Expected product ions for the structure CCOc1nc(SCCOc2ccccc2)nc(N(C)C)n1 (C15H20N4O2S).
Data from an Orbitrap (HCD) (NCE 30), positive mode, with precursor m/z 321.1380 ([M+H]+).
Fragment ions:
strong (>30%): 199.065
medium (5-30%): 129.012 227.096 293.107 321.138
weak (<5%): 71.060 114.066 141.070 173.049
